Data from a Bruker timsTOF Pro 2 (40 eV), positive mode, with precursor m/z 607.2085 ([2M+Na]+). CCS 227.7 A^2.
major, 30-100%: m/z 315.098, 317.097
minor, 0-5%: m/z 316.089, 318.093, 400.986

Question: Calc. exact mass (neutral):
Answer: 292.1091
Question: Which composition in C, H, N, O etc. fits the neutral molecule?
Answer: C14H17ClN4O
Question: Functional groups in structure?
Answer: amide, benzene ring, aryl chloride
Question: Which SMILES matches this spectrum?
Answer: Cc1nnc(CNC(=O)CCc2cccc(Cl)c2)n1C
